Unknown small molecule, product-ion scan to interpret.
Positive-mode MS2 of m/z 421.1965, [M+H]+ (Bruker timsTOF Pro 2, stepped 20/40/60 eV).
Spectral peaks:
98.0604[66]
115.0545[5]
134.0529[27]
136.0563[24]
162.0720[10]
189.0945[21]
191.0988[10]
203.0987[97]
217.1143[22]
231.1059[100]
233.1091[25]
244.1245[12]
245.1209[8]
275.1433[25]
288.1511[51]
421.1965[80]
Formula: C20H23F3N6O
Smiles: Cc1nn(-c2ccccc2F)c(C)c1C1COCCN1Cc1ncnn1CC(F)F
